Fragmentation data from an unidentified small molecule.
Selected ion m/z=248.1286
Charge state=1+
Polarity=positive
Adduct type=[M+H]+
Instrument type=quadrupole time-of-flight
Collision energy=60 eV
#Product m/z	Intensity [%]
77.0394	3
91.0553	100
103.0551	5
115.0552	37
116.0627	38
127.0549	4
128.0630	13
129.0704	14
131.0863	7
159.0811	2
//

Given [M+H]+, one obtains M = 248.1286 - 1.0073 = 247.1213 Da.
Taking C14H17NO3 from the 9 candidates at 10 ppm (+1.9 ppm error, RDBE 7).
Breaking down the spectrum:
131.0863 C10H11+, loss of C4H7NO3
129.0704 C10H9+, loss of C4H9NO3
128.0630 C10H8+, loss of C4H10NO3
127.0549 C10H7+, loss of C4H11NO3
116.0627 C9H8+, loss of C5H10NO3
115.0552 C9H7+, loss of C5H11NO3
103.0551 C8H7+, loss of C6H11NO3
91.0553 C7H7+, loss of C7H11NO3; benzyl/tropylium
77.0394 C6H5+, loss of C8H13NO3; phenyl
Cleavage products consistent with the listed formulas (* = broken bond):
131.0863 *c1ccc2c(c1)CCCC2
129.0704 *c1ccc2c(c1)CCCC2
Solution: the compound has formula C14H17NO3 and SMILES CN(CC(=O)O)C(=O)c1ccc2c(c1)CCCC2.
